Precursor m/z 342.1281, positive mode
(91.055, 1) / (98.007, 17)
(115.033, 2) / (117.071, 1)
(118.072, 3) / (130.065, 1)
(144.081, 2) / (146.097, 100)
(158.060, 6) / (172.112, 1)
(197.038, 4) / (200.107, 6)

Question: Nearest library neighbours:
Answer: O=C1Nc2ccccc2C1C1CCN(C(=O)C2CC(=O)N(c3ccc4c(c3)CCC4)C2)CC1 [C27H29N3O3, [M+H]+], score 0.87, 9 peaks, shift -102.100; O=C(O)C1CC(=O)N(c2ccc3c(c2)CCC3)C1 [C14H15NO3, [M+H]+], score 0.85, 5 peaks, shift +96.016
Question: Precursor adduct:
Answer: [M+H]+
Question: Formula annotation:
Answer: C18H19N3O2S
Question: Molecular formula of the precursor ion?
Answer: C18H20N3O2S+
Question: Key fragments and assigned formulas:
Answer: 200.107 C13H14NO+, 146.097 C10H12N+, 98.007 C4H4NS+
Question: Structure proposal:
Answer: O=C(NCc1nccs1)C1CC(=O)N(c2ccc3c(c2)CCC3)C1
Question: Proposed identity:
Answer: 1-(2,3-dihydro-1H-inden-5-yl)-5-oxo-N-[(1,3-thiazol-2-yl)methyl]pyrrolidine-3-carboxamide
Question: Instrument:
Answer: Bruker timsTOF Pro 2
Question: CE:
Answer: 40 eV
Question: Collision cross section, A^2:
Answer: 176.4
